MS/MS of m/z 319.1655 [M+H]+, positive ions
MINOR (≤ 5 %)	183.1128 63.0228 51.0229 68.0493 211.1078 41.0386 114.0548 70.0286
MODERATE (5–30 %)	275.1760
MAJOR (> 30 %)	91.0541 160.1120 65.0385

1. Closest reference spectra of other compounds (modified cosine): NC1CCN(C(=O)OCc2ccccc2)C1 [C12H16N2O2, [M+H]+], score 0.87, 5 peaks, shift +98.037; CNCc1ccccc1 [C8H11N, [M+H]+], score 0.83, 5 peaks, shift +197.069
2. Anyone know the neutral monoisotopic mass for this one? 318.1580
3. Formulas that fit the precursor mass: C9H24ClFN6O3 (-0.1 ppm), C17H28ClFS (-0.6 ppm), C17H22N2O4 (+0.8 ppm), C20H21F3 (-4.1 ppm), C12H22F4N2O3 (+4.9 ppm); 18 CHNOPSFCl formulas within 5 ppm
4. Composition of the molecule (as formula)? C17H22N2O4
5. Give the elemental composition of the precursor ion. C17H23N2O4+
6. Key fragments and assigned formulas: 275.1760 C16H23N2O2+; 183.1128 C9H15N2O2+; 160.1120 C11H14N+; 91.0541 C7H7+; 65.0385 C5H5+
7. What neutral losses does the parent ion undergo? CO2 (carbon dioxide) to 275.1760
8. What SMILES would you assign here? O=C(C1CCCN1C(=O)OCc1ccccc1)N1CCOCC1
9. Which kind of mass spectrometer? Orbitrap ID-X, MSn scans merged into one pseudo-MS2
10. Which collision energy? NCE 20/30/40/60 merged
